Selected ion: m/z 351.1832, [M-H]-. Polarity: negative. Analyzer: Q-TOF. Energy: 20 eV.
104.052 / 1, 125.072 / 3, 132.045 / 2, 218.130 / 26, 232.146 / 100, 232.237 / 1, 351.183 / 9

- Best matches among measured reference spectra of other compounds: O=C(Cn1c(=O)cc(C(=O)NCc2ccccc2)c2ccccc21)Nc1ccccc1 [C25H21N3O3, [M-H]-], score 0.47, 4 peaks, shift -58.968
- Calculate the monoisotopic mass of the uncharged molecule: 352.1899
- Which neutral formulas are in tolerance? C13H24N10S (-0.4 ppm), C20H24N4O2 (+1.6 ppm), C17H28ClF3N2 (+3.3 ppm), C16H32O6S (-4.2 ppm); 42 CHNOPSFCl formulas within 10 ppm
- Neutral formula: C20H24N4O2
- Candidate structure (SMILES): c1cccc(NC(=O)N2CCC(NC(=O)NCc3ccccc3)CC2)c1
- Common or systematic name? 4-[(benzylcarbamoyl)amino]-N-phenylpiperidine-1-carboxamide
